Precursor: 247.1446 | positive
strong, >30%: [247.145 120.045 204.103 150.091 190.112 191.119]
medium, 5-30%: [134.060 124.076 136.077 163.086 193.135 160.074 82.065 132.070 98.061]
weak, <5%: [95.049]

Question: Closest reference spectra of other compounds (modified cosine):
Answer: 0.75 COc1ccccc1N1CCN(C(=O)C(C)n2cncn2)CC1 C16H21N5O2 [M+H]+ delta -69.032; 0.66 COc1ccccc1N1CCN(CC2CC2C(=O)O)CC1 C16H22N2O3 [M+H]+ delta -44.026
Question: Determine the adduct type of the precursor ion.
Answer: [M+H]+
Question: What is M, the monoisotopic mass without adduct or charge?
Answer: 246.1368
Question: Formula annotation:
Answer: C14H18N2O2
Question: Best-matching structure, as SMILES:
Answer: CCc1c(C(C)NCC(N)=O)oc2ccccc12
Question: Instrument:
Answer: Bruker timsTOF Pro 2
Question: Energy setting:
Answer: 20/40/60 eV combined
Question: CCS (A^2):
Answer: 155.6
